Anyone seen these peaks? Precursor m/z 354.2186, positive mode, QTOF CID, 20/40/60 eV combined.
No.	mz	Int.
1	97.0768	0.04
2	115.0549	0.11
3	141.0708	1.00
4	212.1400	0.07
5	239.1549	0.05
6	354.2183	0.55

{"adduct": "[M+H]+", "formula": "C21H27N3O2", "smiles": "O=C(CN1CCN(Cc2cccc3ccccc23)CC1)N1CCOCC1"}
